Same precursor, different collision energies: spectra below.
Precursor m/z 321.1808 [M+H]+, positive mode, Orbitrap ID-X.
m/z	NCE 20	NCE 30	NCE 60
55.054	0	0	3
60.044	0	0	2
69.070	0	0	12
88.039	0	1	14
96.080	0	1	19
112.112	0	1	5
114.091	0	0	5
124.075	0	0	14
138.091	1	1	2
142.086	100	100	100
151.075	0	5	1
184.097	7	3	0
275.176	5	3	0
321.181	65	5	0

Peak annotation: 142.086 C7H12NO2+, 124.075 C7H10NO+, 96.080 C6H10N+, 88.039 C3H6NO2+, 69.070 C5H9+. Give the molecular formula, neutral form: C17H24N2O4. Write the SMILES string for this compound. CCOc1ccc(NC(=O)CC(C(=O)O)N2CCCCC2)cc1.
